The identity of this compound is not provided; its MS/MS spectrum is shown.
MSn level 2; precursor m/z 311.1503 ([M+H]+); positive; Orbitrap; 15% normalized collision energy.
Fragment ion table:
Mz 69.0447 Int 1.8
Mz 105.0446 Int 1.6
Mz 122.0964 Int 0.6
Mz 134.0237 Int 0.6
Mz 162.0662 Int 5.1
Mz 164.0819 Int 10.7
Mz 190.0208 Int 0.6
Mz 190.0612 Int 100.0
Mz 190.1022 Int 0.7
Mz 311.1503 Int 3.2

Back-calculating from [M+H]+, 311.1503 - 1.0073 yields a neutral mass of 310.1430 Da.
Candidates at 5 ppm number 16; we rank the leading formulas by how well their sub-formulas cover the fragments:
C17H18N4O2 +0.2 ppm, 99%
C14H19FN4O3 -3.5 ppm, 99%
C10H18N10S -2.1 ppm, 86%
C8H20FN8O2P -0.2 ppm, 85%
Rather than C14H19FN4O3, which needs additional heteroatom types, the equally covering C17H18N4O2 is selected (+0.2 ppm, RDBE 11).
Annotated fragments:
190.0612 C9H8N3O2+, loss of C8H11N
164.0819 C8H10N3O+, loss of C9H9NO
162.0662 C8H8N3O+, loss of C9H11NO
Rough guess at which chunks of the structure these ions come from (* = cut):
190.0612 *C(=O)c1cccn1Cc1noc(C)n1
164.0819 *c1cccn1Cc1noc(C)n1
162.0662 *c1cccn1Cc1noc(C)n1
This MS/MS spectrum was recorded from CCc1ccccc1NC(=O)c1cccn1Cc1noc(C)n1, which has the formula C17H18N4O2.
